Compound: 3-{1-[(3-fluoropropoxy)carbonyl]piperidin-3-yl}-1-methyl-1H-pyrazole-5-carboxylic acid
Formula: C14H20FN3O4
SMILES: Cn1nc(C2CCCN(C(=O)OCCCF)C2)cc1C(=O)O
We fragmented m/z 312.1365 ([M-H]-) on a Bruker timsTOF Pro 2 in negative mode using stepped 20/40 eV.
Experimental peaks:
135.0567 39
164.1200 2
208.1097 33
213.1057 6
268.1473 100
312.1368 24
